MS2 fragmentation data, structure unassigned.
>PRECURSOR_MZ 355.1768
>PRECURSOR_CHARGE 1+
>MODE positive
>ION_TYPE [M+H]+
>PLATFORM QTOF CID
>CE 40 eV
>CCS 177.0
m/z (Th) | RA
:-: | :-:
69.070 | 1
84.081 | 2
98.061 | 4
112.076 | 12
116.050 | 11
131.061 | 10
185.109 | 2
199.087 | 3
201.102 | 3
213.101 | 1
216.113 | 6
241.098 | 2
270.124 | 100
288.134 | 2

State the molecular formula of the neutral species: C19H22N4O3
Structure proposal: CC1(c2nc(-c3cccc(CN4CCCC4=O)c3)no2)CCC(=O)NC1
Assigned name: 5-methyl-5-(3-{3-[(2-oxopyrrolidin-1-yl)methyl]phenyl}-1,2,4-oxadiazol-5-yl)piperidin-2-one
